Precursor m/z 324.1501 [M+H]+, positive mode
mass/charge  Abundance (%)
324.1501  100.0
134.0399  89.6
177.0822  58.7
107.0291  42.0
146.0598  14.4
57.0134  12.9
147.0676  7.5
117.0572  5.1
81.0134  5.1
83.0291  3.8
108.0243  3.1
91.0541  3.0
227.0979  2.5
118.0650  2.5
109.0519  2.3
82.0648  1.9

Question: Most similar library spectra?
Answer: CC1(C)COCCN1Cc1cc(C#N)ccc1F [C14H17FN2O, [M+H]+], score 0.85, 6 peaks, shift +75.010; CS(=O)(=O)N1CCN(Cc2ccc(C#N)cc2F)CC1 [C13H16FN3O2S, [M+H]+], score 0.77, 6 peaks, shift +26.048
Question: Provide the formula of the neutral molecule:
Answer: C19H18FN3O
Question: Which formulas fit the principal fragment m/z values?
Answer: 177.0822 C10H10FN2+; 147.0676 C9H9NO+; 146.0598 C9H8NO+; 134.0399 C8H5FN+; 107.0291 C7H4F+
Question: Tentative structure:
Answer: Fc1cc(C#N)ccc1CN1CC2CC(C1)c1cccc(=O)n1C2
Question: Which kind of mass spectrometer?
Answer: Orbitrap ID-X, MSn scans merged into one pseudo-MS2
Question: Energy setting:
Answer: merged NCE 20/40/45/60
